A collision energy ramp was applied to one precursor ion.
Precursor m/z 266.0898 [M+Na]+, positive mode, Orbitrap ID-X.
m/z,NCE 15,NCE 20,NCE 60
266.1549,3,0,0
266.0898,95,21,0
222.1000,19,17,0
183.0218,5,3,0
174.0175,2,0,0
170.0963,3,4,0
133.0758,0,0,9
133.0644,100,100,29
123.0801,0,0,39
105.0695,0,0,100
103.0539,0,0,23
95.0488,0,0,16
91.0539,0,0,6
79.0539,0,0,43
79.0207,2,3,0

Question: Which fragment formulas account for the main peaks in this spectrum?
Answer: 222.1000 C12H13N3Na+, 79.0539 C6H7+
Question: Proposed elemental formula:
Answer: C13H13N3O2
Question: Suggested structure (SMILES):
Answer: Cc1ccc(-n2nnc(C(=O)O)c2C2CC2)cc1
